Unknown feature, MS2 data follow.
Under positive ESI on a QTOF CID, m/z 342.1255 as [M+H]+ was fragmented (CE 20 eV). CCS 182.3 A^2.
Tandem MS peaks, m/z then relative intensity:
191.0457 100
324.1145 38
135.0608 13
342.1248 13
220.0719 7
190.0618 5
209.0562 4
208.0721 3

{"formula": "C18H16FN3O3", "smiles": "Cc1oc2ncn(C)c(=O)c2c1C(=O)NC1CC1c1ccc(F)cc1"}
